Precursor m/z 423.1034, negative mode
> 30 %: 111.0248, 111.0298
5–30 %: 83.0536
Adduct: [M+HCOO]-
Formula: C18H19FN2O4S
Precursor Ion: C19H20FN2O6S-
Fragments: 111.0248 C6H4FO-
Smiles: Cc1cc(C(N)=O)cc(S(=O)(=O)N2CCC(Oc3ccccc3F)C2)c1
Instrument: Bruker timsTOF Pro 2
Collision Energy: 60 eV
Ccs: 195.2
